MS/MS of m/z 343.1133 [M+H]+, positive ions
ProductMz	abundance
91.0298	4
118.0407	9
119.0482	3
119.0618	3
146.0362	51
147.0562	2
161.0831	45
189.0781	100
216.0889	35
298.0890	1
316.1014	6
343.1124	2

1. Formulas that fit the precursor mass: C13H13F3N6O2 (+2.4 ppm), C18H16ClFN4 (+3.7 ppm), C15H14N6O4 (-4.8 ppm), C16H20F2N2S2 (+7.1 ppm), C14H27ClO3S2 (-8.7 ppm); 88 CHNOPSFCl formulas within 10 ppm
2. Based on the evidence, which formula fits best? C13H13F3N6O2
3. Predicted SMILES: CC(NC(=O)c1ccnc(-n2cncn2)c1)C(=O)NCC(F)(F)F
4. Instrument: Bruker timsTOF Pro 2
5. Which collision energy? 40 eV
6. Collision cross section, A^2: 187.9
